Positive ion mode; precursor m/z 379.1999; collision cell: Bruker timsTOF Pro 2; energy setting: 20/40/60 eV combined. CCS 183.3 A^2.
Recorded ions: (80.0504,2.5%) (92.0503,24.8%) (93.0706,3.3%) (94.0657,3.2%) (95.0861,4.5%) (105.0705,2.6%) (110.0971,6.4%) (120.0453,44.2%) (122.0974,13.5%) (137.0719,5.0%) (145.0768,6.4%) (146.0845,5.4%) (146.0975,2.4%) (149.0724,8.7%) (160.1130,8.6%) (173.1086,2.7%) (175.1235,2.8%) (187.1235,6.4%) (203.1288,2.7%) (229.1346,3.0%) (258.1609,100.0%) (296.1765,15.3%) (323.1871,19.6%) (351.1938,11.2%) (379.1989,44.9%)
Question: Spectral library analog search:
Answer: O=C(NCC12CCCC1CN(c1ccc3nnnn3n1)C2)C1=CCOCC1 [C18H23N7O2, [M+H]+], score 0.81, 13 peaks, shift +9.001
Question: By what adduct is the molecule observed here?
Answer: [M+H]+
Question: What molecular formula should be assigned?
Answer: C19H22N8O
Question: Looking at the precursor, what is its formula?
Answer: C19H23N8O+
Question: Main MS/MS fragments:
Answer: 258.1609 C15H20N3O+; 187.1235 C12H15N2+; 149.0724 C8H9N2O+; 145.0768 C9H9N2+; 122.0974 C8H12N+; 120.0453 C7H6NO+; 110.0971 C7H12N+; 92.0503 C6H6N+
Question: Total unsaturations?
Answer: 13
Question: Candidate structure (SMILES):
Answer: Cc1cnccc1C(=O)NCC12CCCC1CN(c1ccc3nnnn3n1)C2
